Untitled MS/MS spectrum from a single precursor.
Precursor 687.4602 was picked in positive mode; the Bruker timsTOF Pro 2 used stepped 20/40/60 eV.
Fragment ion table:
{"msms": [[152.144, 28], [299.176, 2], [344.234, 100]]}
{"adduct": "[2M+H]+", "precursor_ion": "C40H59N6O4+", "fragments": "344.234 C20H30N3O2+, 152.144 C10H18N+", "formula": "C20H29N3O2", "rdbe": "8", "smiles": "CN(C)C(=O)c1cccc(NC(=O)CN2CCC3(CCCCC3)C2)c1"}
